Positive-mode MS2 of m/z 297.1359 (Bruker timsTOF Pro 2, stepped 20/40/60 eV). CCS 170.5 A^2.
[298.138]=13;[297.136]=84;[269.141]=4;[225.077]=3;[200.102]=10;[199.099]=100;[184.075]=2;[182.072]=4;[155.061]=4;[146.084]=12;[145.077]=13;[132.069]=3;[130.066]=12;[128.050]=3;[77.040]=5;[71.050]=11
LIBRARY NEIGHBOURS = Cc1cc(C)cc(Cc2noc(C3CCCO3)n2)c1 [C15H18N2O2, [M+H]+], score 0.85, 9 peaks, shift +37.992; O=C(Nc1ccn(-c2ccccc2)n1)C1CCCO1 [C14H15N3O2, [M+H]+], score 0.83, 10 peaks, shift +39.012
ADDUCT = [M+H]+
FORMULA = C16H16N4O2
FRAGMENTS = 199.099 C11H11N4+; 77.040 C6H5+; 71.050 C4H7O+
DIAGNOSTIC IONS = 77.040 = phenyl
SMILES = c1cccc(-n2nc(C#N)c(C)c2NC(=O)C2CCCO2)c1
